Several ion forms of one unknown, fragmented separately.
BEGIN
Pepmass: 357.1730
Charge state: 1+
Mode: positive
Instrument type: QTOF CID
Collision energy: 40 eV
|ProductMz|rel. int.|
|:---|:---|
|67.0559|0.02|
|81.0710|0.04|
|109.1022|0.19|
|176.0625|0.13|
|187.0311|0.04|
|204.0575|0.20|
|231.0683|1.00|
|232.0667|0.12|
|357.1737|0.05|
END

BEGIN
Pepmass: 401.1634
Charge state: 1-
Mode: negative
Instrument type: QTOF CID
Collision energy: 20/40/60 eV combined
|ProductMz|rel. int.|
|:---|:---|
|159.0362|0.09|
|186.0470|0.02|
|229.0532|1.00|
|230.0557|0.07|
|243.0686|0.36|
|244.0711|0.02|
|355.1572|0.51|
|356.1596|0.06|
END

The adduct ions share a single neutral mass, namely 356.1657 from 357.1730 as [M+H]+; 356.1652 from 401.1634 as [M+HCOO]-.
1. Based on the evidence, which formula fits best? C19H21FN4O2
2. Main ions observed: from the [M+H]+ precursor, 231.0683 C11H8FN4O+; 109.1022 C8H13+; 81.0710 C6H9+
3. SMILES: n1(-c2ccc(F)cc2)ncc2c(=O)n(CC3(O)CCC(C)CC3)cnc21
4. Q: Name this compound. 1-(4-fluorophenyl)-5-[(1-hydroxy-4-methylcyclohexyl)methyl]-1H,4H,5H-pyrazolo[3,4-d]pyrimidin-4-one
